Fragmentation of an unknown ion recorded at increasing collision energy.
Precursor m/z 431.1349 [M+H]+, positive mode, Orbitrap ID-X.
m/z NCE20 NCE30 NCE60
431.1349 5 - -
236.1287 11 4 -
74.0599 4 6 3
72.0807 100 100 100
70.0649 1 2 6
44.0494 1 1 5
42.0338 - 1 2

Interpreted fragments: 236.1287 C13H18NO3+; 72.0807 C4H10N+
Anyone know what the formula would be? C20H22ClF3N2O3
What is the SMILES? CCOc1cccc(OCCN(C)C)c1C(=O)Nc1ccc(Cl)c(C(F)(F)F)c1
